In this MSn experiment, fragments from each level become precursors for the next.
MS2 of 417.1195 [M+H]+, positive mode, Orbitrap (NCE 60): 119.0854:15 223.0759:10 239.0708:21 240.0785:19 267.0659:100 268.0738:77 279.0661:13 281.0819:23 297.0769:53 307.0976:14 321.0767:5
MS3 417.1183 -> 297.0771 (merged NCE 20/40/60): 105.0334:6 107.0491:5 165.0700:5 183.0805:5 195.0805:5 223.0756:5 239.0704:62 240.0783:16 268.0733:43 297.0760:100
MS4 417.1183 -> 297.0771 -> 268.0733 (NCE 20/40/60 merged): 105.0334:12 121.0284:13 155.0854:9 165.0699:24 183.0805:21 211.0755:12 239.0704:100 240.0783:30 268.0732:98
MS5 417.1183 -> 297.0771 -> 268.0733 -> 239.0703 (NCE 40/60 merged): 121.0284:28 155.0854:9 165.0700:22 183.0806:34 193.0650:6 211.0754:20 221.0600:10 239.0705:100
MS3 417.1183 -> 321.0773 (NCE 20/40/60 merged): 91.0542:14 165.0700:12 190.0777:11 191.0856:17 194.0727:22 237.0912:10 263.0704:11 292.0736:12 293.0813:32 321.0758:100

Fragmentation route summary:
C21H21O9+ -(C4H8O4)-> C17H13O5+ -(CHO)-> C16H12O4+ -(CHO)-> C15H11O3+
C21H21O9+ -(C2H8O4)-> C19H13O5+
formula	C21H20O9
np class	Shikimates and Phenylpropanoids > Isoflavonoids
smiles	O=c1c(-c2ccc(O)cc2)coc2c(C3OC(CO)C(O)C(O)C3O)c(O)ccc12
name	Puerarin
